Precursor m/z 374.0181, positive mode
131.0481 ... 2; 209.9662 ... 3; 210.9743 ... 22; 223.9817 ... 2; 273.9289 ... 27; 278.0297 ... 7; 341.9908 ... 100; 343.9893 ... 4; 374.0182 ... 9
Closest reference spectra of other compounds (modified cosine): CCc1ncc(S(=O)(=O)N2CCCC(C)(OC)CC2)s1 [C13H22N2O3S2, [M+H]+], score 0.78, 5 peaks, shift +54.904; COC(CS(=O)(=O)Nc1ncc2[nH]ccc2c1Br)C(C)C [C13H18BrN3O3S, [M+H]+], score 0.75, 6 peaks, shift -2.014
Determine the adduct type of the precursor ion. [M+H]+
Formula: C13H16BrN3O3S
Precursor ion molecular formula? C13H17BrN3O3S+
What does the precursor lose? CH4O (methanol) to 341.9908
Which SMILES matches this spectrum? COC(CS(=O)(=O)Nc1ncc2[nH]ccc2c1Br)C1CC1
Instrument: Bruker timsTOF Pro 2
CE: 20 eV
